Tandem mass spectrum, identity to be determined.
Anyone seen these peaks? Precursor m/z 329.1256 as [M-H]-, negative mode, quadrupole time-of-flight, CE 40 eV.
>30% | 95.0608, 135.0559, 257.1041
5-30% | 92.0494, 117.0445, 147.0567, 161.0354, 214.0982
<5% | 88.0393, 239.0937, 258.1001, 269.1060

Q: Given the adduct [M-H]-, what is the neutral mass? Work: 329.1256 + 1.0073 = 330.1329 Da.
At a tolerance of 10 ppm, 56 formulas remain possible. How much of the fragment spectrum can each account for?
C16H18N4O4 +0.2 ppm, 100%
C11H19ClN8O2 +2.8 ppm, 100%
C10H19N8O3P +3.3 ppm, 100%
Result: C16H18N4O4 (+0.2 ppm, RDBE 10). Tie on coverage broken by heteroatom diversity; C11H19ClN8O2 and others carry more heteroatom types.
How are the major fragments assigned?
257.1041 C13H13N4O2-, loss of C3H4O2
214.0982 C12H12N3O-, loss of C4H5NO3
161.0354 C8H5N2O2-, loss of C8H12N2O2
135.0559 C7H7N2O-, loss of C9H10N2O3
95.0608 C5H7N2-, loss of C11H10N2O4
Fragments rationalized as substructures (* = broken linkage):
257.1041 *NC(=O)c1ccc(NC(=O)c2cnn(C)c2C)cc1
214.0982 *c1ccc(NC(=O)c2cnn(C)c2C)cc1
161.0354 *NC(=O)c1ccc(NC(*)=O)cc1
135.0559 *NC(=O)c1ccc(N*)cc1
Match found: C16H18N4O4 / N(C(=O)c1cnn(C)c1C)c1ccc(C(=O)NCCC(=O)O)cc1
